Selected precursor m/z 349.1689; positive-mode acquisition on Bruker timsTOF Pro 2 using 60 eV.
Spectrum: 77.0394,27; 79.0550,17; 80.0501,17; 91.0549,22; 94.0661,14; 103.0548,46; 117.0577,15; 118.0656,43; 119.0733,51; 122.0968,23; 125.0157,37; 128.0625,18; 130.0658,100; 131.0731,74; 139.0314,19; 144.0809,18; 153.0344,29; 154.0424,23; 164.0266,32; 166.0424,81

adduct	[M+H]+
neutral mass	348.1605
formula	C19H25ClN2O2
fragments	166.0424 C9H9ClN+; 164.0266 C9H7ClN+; 131.0731 C9H9N+; 130.0658 C9H8N+; 125.0157 C7H6Cl+; 119.0733 C8H9N+; 118.0656 C8H8N+; 103.0548 C8H7+
diagnostic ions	125.0157 = chlorobenzyl, 91.0549 = benzyl/tropylium, 77.0394 = phenyl
rdbe	8
smiles	N#CC1(CCCN2CCOC(c3cccc(Cl)c3)C2)CCOCC1
